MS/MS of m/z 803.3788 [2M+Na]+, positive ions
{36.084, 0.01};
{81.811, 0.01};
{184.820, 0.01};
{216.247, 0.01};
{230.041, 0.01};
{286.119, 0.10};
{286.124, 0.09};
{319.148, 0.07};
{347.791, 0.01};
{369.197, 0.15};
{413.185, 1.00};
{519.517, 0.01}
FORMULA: C21H27FN2O4
INSTRUMENT: Bruker timsTOF Pro 2
COLLISION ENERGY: 40 eV
CCS: 281.7
